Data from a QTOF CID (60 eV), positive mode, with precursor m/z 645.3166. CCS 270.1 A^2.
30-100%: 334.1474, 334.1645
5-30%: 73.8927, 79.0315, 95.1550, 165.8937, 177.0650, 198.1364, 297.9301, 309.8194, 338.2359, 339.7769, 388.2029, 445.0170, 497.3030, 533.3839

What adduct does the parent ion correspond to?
[2M+Na]+
Top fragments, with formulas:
177.0650 C9H9N2O2+
Chemical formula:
C18H21N3O2
Unsaturation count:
10
Which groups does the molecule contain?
amide; benzene ring
Connectivity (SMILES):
Cc1ccccc1CCNC(=O)Cn1nc(C2CC2)ccc1=O
So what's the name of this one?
2-(3-cyclopropyl-6-oxo-1,6-dihydropyridazin-1-yl)-N-[2-(2-methylphenyl)ethyl]acetamide
